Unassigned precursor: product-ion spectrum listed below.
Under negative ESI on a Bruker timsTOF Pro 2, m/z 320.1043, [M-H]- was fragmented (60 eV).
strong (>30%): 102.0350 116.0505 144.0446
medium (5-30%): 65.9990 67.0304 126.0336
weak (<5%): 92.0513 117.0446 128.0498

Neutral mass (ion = [M-H]-): 320.1043 + 1.0073 = 321.1116 Da.
Accurate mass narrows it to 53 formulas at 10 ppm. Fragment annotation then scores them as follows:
C18H15N3O3 +0.7 ppm, 100%
C11H15N9OS -1.4 ppm, 100%
C10H19N5O5S +2.8 ppm, 100%
C15H16FN3O4 -2.8 ppm, 100%
C13H16ClN7O +3.4 ppm, 100%
Tie-break: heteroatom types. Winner C18H15N3O3 (+0.7 ppm, RDBE 13); runner-up C11H15N9OS needs more element kinds.
How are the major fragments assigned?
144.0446 C9H6NO-, loss of C9H8N2O2
126.0336 C9H4N-, loss of C9H10N2O3
116.0505 C8H6N-, loss of C10H8N2O3
102.0350 C7H4N-, loss of C11H10N2O3
67.0304 C3H3N2-, loss of C15H11NO3
Identified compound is 4-({[2-(1H-pyrazol-1-yl)phenyl]methyl}carbamoyl)benzoic acid; C18H15N3O3; O=C(O)c1ccc(C(=O)NCc2ccccc2-n2cccn2)cc1
